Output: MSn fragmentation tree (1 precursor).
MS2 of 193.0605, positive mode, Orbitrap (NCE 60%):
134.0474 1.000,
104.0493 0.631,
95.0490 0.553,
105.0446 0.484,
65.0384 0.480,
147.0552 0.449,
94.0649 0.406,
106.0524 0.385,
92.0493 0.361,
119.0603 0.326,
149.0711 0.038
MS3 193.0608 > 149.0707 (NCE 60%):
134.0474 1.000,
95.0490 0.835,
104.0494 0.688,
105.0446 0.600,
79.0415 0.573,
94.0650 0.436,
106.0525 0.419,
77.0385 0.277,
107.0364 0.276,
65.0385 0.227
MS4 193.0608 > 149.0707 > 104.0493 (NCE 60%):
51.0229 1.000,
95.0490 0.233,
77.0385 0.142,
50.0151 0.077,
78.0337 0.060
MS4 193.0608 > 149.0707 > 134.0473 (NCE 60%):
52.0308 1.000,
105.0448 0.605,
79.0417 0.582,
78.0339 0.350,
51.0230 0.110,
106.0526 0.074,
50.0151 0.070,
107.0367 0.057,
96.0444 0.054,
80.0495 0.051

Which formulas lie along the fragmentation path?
C9H9N2O3+ -(CO2)-> C8H9N2O+ -(CH3NO)-> C7H6N+
C9H9N2O3+ -(CO2)-> C8H9N2O+ -(CH3)-> C7H6N2O+
1. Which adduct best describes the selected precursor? [M+H]+
2. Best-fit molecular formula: C9H8N2O3
3. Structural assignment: n1(C)ncc2cc(C(=O)O)cc(O)c21
4. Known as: 7-hydroxy-1-methyl-1H-indazole-5-carboxylic acid
